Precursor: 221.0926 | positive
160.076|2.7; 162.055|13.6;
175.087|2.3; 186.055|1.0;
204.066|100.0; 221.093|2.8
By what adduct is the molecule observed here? [M+H]+
Formula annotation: C11H12N2O3
Determine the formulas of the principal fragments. 204.066 C11H10NO3+
Which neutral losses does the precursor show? H3N (ammonia) to 204.066
Chemical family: Tryptamines and derivatives
Key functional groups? carboxylic acid, phenol, primary amine, benzene ring, indole
Putative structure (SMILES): NC(Cc1c[nH]c2ccc(O)cc12)C(=O)O
What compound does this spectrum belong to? 5-hydroxy-L-tryptophan
Instrument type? Orbitrap ID-X
Collision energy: 15% (normalized)
